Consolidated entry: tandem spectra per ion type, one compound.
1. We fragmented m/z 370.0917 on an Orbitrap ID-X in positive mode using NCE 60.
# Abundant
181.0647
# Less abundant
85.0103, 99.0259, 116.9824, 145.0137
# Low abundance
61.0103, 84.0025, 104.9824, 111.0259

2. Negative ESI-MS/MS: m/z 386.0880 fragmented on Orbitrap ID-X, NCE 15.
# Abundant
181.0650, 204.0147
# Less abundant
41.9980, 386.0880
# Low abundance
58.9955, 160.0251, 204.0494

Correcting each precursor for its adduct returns 387.0950 from 370.0917 as [M+H-H2O]+, 387.0953 from 386.0880 as [M-H]-.
Formula: C20H21NO3S2
Peak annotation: from the [M-H]- precursor, 204.0147 C7H10NO2S2-, 181.0650 C13H9O-, 41.9980 CNO-
Structure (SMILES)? O=C(NCC1(O)CSCCSC1)C1c2ccccc2Oc2ccccc21
